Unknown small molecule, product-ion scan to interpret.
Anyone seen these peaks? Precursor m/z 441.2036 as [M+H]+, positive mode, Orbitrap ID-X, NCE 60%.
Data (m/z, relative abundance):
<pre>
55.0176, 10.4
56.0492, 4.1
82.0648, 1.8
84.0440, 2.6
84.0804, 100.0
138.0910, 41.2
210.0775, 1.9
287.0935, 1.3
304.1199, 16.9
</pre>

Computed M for [M+H]+: 441.2036 - 1.0073 = 440.1963
5 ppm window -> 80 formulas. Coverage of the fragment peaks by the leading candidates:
C25H24N6O2 +0.6 ppm, 100%
C21H29FN2O7 +1.0 ppm, 100%
C18H30F2N2O8 -1.6 ppm, 100%
Rather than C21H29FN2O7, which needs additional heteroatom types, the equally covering C25H24N6O2 is selected (+0.6 ppm, RDBE 17).
Annotated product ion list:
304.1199 C17H14N5O+, loss of C8H11NO
138.0910 C8H12NO+, loss of C17H13N5O
84.0804 C5H10N+, loss of C20H15N5O2; tetrahydropyridinium (piperidine type)
56.0492 C3H6N+, loss of C22H19N5O2
55.0176 C3H3O+, loss of C22H22N6O
The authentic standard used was Ibrutinib, C25H24N6O2, SMILES C=CC(=O)N1CCCC(n2nc(-c3ccc(Oc4ccccc4)cc3)c3c(N)ncnc32)C1.
What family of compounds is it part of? Benzene and substituted derivatives / Diphenylethers
